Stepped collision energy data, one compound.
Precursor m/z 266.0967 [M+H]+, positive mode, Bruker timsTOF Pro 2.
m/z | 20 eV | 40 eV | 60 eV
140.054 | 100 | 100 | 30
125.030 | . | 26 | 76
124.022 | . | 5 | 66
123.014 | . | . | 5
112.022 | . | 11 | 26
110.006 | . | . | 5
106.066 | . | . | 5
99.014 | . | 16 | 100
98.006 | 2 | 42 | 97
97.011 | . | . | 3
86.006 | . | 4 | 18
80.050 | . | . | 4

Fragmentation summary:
140.054 C7H10NS+, 125.030 C6H7NS+, 124.022 C6H6NS+, 112.022 C5H6NS+, 86.006 C3H4NS+
Neutral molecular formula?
C12H15N3O2S
Resolved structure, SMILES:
CCC(C)(NC(=O)c1cc(C)no1)c1nccs1
Which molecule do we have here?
3-methyl-N-[2-(1,3-thiazol-2-yl)butan-2-yl]-1,2-oxazole-5-carboxamide
